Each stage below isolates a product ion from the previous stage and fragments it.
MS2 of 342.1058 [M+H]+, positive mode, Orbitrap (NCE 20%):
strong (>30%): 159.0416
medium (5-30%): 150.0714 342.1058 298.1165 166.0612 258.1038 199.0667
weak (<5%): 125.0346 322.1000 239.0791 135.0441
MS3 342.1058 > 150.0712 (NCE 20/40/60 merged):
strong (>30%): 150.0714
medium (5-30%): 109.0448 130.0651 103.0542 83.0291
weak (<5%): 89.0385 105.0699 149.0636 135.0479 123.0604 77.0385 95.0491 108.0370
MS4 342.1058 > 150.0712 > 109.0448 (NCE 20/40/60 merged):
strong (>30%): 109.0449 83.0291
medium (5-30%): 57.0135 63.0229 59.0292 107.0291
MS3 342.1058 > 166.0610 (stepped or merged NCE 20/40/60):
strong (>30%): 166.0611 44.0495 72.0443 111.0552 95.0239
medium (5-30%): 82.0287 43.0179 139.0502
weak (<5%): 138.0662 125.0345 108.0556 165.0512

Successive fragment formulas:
C15H15F3N3O3+ -(C6H6F2N2O3)-> C9H9FN+ -(C2H3N)-> C7H6F+
C15H15F3N3O3+ -(C8H7F3O)-> C7H8N3O2+
1. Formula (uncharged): C15H14F3N3O3
2. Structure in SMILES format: CN(Cc1ccccc1C(F)(F)F)C(=O)Cn1cc(C(=O)O)cn1
